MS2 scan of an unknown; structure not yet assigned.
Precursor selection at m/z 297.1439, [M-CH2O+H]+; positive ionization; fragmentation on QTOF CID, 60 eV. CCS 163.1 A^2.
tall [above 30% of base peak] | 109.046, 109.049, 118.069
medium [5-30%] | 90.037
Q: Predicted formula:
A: C16H23FN2O2S
Q: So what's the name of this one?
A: N-[1-(2-fluorophenyl)-1-methoxypropan-2-yl]-1,4-thiazepane-4-carboxamide
Q: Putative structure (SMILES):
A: COC(c1ccccc1F)C(C)NC(=O)N1CCCSCC1
